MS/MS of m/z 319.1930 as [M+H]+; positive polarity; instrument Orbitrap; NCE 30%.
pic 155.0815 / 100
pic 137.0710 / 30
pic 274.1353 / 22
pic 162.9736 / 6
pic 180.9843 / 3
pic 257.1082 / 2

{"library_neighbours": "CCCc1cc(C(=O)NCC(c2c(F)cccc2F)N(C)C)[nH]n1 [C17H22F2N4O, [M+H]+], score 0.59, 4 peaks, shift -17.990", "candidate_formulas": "C17H23FN4O (+0.4 ppm), C9H25ClF2N8 (-0.5 ppm), C16H30O4S (-2.4 ppm), C14H24F2N4O2 (-3.2 ppm), C16H27FO5 (+4.6 ppm); 10 CHNOPSFCl formulas within 5 ppm", "formula": "C17H23FN4O", "precursor_ion": "C17H24FN4O+", "fragments": "274.1353 C15H17FN3O+, 137.0710 C7H9N2O+", "rdbe": "8", "smiles": "CCCc1cc(C(=O)NCC(c2cccc(F)c2)N(C)C)n[nH]1"}
